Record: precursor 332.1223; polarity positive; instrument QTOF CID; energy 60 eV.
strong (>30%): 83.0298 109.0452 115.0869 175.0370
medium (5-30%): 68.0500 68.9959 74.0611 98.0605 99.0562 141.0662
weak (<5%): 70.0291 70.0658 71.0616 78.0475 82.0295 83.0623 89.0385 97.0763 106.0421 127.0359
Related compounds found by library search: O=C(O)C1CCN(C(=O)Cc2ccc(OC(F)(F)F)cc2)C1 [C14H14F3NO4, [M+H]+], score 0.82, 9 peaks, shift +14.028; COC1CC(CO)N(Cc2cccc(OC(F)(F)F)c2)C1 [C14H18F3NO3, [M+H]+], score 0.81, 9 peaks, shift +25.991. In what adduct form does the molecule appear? [M+H]+. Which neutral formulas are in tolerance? C14H16F3N3O3 (+2.0 ppm), C12H18F5N3S (+2.6 ppm), C11H18ClN7O3 (-2.8 ppm), C14H22ClN3O2S (+8.8 ppm), C9H14F5N7O (-9.0 ppm); 57 CHNOPSFCl formulas within 10 ppm. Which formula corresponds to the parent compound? C14H16F3N3O3. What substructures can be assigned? amide; urea; benzene ring; trifluoromethyl. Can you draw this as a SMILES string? CC(=O)NC1CN(C(=O)NCc2cccc(OC(F)(F)F)c2)C1.
